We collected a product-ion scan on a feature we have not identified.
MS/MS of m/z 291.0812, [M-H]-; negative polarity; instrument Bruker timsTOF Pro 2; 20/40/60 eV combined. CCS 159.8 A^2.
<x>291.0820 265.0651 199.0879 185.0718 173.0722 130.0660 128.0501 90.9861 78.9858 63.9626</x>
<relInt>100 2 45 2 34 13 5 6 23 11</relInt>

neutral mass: 292.0882
precursor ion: C14H15N2O3S-
fragments: 199.0879 C12H11N2O-; 173.0722 C10H9N2O-; 130.0660 C9H8N-; 128.0501 C9H6N-; 90.9861 C2H3O2S-; 78.9858 CH3O2S-; 63.9626 O2S-
formula: C14H16N2O3S
rdbe: 8
groups: amide; benzene ring; indole
smiles: O=C(Cc1c[nH]c2ccccc12)N1CCS(=O)(=O)CC1
